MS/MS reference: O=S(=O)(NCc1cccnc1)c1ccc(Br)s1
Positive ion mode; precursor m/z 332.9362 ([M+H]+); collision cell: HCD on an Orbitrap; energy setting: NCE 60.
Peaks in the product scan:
strong (>30%): 79.0412 [C5H5N+] 107.0599 [C6H7N2+]
medium (5-30%): 80.0490 [C5H6N+] 92.0490 [C6H6N+] 93.0569 [C6H7N+] 108.0677 [C6H8N2+] 111.0310
weak (<5%): 65.0382
